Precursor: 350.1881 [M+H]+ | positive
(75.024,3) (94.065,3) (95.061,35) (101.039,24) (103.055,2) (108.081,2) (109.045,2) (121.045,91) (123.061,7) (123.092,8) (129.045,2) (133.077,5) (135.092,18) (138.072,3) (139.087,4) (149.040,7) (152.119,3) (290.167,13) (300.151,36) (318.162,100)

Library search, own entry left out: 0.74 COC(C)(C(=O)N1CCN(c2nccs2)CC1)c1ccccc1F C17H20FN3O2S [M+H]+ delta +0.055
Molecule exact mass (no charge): 349.1802
Formula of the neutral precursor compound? C18H24FN3O3
Structure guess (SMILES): COC(C)(C(=O)NCC(CO)Cc1cnn(C)c1)c1ccccc1F
Which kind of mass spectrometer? Bruker timsTOF Pro 2
Energy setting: 20/40/60 eV combined
Collision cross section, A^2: 179.2
